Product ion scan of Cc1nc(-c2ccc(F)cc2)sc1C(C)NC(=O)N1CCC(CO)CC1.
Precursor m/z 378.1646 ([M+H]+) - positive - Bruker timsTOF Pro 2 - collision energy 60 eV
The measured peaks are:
Big peaks, over 30%: [193.0364 219.0394 220.0598 263.0658]
Mid-size peaks, 5 to 30%: [122.0410 194.0445 206.0447]
Small peaks, up to 5%: [99.0267 139.0023 248.0419]
